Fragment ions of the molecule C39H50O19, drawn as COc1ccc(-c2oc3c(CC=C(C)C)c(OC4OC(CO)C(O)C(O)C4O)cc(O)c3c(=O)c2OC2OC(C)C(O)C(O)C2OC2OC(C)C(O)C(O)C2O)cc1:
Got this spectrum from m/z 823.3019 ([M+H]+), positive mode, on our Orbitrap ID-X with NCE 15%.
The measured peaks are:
# INTENSE
85.0281; 129.0543; 369.1337; 531.1860
# MODERATE
71.0486; 239.0923
